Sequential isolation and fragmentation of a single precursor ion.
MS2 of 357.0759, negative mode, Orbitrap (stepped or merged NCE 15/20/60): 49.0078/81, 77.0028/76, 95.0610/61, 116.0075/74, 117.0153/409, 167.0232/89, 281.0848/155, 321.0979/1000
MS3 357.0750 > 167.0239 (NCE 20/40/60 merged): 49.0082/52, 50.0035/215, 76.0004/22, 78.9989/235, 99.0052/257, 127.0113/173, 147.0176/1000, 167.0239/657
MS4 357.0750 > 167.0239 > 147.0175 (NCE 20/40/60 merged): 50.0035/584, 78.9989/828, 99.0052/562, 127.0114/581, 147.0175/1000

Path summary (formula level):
C12H14ClF4N4O2- -(C7H11ClN2O2)-> C5H3F4N2- -(FH)-> C5H2F3N2-
1. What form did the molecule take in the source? [M+Cl]-
2. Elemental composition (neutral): C12H14F4N4O2
3. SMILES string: Cc1cc(C)n(CC(=O)N2N=C(C(F)F)CC2(O)C(F)F)n1
